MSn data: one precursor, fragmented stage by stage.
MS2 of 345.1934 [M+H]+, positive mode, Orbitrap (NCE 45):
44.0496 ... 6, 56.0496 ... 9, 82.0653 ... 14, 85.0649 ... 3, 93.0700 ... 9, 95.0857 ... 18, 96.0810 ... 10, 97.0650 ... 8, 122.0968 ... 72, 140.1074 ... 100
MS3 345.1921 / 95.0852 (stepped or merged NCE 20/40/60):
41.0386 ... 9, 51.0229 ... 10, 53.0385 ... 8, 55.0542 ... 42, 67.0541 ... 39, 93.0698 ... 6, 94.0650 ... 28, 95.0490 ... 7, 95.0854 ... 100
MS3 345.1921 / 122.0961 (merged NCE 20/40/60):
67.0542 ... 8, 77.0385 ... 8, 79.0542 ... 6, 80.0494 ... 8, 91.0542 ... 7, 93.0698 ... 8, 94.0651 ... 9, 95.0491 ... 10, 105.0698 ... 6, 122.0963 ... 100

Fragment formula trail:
C18H25N4O3+, minus C11H14N4O3 gives C7H11+
C18H25N4O3+, minus C10H13N3O3 gives C8H12N+
formula: C18H24N4O3
smiles: CC1(c2cccc(NC(=O)CCC3CCNCC3)c2)NC(=O)NC1=O
